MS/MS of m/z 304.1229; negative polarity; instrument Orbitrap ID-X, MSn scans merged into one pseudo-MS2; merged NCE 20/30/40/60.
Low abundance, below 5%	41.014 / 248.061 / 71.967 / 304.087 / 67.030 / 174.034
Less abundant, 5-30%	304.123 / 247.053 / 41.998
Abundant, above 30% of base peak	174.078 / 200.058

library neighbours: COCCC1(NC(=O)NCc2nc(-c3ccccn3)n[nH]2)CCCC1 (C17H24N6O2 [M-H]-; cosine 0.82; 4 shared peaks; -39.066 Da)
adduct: [M-H]-
neutral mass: 305.1310
formula: C14H19N5OS
fragments: 247.053 C10H9N5OS-, 200.058 C9H6N5O-, 174.078 C8H8N5-
diagnostic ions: 41.998 = cyanate
groups: amide, thioether, pyridine
smiles: Cc1cccc(-c2nc(NC(=O)CSC(C)(C)C)n[nH]2)n1
